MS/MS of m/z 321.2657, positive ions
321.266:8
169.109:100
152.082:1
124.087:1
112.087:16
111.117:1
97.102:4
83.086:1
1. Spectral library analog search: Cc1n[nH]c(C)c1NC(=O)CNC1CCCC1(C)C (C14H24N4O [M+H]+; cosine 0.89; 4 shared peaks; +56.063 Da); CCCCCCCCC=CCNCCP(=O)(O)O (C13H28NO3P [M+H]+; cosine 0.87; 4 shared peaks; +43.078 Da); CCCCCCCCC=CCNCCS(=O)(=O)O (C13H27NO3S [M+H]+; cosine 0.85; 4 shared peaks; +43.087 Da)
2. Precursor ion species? [M+H]+
3. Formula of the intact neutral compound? C18H32N4O
4. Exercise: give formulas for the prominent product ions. 169.109 C7H13N4O+, 112.087 C5H10N3+, 97.102 C7H13+
5. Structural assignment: Cc1cc(NC(=O)CNC(C)(C)CC2CCCCCC2)n(C)n1
6. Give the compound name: 2-[(1-cycloheptyl-2-methylpropan-2-yl)amino]-N-(1,3-dimethyl-1H-pyrazol-5-yl)acetamide
7. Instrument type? Bruker timsTOF Pro 2
8. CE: 20 eV
9. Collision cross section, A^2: 186.0
